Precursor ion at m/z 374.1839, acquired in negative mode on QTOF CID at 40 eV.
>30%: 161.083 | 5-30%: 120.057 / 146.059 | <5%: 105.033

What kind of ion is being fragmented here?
[M+HCOO]-
Possible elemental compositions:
C17H23N5O2 (+1.6 ppm), C12H24ClN9 (+4.2 ppm), C11H28ClN5O4 (+8.2 ppm), C12H21F2N9 (-9.4 ppm); 26 CHNOPSFCl formulas within 10 ppm
Molecular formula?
C17H23N5O2
What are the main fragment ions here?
161.083 C8H9N4-, 105.033 C7H5O-
Ring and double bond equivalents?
9
Putative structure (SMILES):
Cc1nn(C)c2ncc(NC(=O)NC3C4CCOC4C3(C)C)cc12
Record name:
1-{1,3-dimethyl-1H-pyrazolo[3,4-b]pyridin-5-yl}-3-{7,7-dimethyl-2-oxabicyclo[3.2.0]heptan-6-yl}urea
